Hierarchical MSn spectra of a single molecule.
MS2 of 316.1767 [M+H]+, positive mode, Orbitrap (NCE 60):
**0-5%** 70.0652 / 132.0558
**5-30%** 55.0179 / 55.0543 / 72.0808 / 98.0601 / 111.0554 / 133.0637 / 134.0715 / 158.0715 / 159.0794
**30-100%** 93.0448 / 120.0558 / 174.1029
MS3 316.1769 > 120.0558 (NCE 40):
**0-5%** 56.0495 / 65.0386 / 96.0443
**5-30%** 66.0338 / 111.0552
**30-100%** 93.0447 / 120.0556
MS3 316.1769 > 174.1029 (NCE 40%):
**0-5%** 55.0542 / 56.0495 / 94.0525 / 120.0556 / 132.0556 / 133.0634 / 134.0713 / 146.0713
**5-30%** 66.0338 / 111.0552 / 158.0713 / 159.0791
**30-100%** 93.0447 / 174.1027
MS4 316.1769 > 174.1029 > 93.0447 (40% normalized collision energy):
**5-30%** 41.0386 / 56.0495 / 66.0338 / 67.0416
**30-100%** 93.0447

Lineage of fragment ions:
C16H22N5O2+ -(C10H16N2O2)-> C6H6N3+
C16H22N5O2+ -(C6H10N2O2)-> C10H12N3+ -(C5H7N)-> C5H5N2+
{"formula": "C16H21N5O2", "smiles": "CC(C)C(NC(=O)C1CCCC(=O)N1)c1nnc2ccccn12"}
